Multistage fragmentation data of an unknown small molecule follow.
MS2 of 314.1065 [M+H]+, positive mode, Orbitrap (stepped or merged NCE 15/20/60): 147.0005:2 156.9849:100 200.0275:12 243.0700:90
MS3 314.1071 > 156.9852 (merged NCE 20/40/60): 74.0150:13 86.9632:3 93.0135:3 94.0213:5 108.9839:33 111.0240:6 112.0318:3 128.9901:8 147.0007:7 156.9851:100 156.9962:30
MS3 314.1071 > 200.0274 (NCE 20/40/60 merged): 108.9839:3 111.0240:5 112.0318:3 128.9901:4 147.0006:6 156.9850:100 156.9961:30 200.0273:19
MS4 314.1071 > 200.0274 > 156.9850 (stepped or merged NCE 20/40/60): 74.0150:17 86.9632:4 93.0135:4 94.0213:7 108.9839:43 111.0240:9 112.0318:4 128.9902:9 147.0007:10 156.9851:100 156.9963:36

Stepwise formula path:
C14H18ClFN3O2+ -(C7H15N3O)-> C7H3ClFO+
C14H18ClFN3O2+ -(C5H10N2O)-> C9H8ClFNO+ -(C2H5N)-> C7H3ClFO+
FORMULA: C14H17ClFN3O2
SMILES: CCNC(=O)N1CCN(C(=O)c2cc(Cl)ccc2F)CC1
